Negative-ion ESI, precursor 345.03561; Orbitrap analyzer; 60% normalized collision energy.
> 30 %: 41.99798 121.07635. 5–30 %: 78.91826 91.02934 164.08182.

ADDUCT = [M-H]-
FORMULA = C15H15BrN4O
RDBE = 10
SMILES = O=C(NN=Cc1ccc(Br)cc1)c1n[nH]c2c1CCCC2
NAME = N'-(4-bromobenzylidene)-4,5,6,7-tetrahydro-1H-indazole-3-carbohydrazide
